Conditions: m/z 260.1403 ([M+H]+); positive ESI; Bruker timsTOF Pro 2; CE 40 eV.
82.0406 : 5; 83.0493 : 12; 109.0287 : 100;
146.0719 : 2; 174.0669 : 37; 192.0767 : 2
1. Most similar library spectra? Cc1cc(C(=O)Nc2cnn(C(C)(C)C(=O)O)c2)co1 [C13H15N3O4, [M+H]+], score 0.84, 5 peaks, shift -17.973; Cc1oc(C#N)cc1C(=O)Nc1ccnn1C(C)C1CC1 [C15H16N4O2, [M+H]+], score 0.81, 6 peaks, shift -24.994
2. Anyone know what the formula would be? C14H17N3O2
3. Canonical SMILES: Cc1occc1C(=O)Nc1ccnn1C1CCCC1
4. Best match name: N-(1-cyclopentyl-1H-pyrazol-5-yl)-2-methylfuran-3-carboxamide
